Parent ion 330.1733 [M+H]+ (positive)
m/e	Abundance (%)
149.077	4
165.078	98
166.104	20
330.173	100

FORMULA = C17H20FN5O
FRAGMENTS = 166.104 C10H13FN+; 165.078 C7H9N4O+; 149.077 C10H10F+
NAME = N-[2-(dimethylamino)pyrimidin-5-yl]-2-(3-fluorophenyl)pyrrolidine-1-carboxamide
SMILES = CN(C)c1ncc(NC(=O)N2CCCC2c2cccc(F)c2)cn1
INSTRUMENT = Bruker timsTOF Pro 2
COLLISION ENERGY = 20 eV
CCS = 181.3
